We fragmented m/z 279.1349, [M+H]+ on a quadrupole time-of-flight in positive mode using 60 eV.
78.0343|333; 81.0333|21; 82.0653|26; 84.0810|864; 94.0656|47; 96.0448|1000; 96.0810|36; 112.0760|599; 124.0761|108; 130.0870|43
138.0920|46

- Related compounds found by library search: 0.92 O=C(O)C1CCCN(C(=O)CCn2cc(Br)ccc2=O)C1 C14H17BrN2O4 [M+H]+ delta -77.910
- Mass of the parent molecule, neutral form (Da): 278.1267
- What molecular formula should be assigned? C14H18N2O4
- Formula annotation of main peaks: 112.0760 C6H10NO+; 96.0448 C5H6NO+; 84.0810 C5H10N+
- Calc. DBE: 7
- Enter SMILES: O=C(O)C1CCCN(C(=O)CCn2ccccc2=O)C1
- What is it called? 1-[3-(2-oxo-1,2-dihydropyridin-1-yl)propanoyl]piperidine-3-carboxylic acid
